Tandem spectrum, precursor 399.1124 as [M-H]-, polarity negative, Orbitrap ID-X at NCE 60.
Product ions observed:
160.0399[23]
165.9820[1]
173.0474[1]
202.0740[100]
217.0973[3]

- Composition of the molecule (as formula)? C21H21ClN2O4
- What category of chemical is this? Benzenoids / Benzene and substituted derivatives
- 2D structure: COc1ccc2c(c1)C1(CCN(C(=O)Cc3ccc(OC)c(Cl)c3)C1)C(=O)N2
- Best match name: 1'-[2-(3-CHLORO-4-METHOXYPHENYL)ACETYL]-5-METHOXY-1,2-DIHYDROSPIRO[INDOLE-3,3'-PYRROLIDIN]-2-ONE
